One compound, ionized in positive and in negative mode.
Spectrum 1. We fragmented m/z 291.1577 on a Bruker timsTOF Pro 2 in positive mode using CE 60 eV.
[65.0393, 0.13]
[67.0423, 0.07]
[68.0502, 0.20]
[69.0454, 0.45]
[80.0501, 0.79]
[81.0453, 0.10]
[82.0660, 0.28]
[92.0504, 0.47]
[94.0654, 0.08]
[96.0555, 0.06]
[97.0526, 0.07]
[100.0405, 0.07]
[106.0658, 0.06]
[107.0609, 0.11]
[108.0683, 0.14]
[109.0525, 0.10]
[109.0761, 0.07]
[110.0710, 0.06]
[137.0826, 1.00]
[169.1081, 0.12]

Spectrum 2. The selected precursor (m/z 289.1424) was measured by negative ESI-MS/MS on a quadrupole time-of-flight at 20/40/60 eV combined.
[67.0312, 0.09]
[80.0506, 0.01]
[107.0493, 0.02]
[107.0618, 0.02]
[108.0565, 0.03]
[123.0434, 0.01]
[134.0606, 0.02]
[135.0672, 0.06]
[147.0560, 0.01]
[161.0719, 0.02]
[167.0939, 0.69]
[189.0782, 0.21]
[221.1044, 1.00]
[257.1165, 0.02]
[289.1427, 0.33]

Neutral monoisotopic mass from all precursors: 290.1504 from 291.1577 as [M+H]+, 290.1497 from 289.1424 as [M-H]-.
Which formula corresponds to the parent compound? C13H18N6O2
Label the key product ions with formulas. from the [M+H]+ precursor, 137.0826 C6H9N4+, 92.0504 C6H6N+, 82.0660 C5H8N+, 80.0501 C5H6N+, 69.0454 C3H5N2+
Please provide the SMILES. c1[nH]nnc1C1CN(C(=O)CCn2cccn2)CC1OC
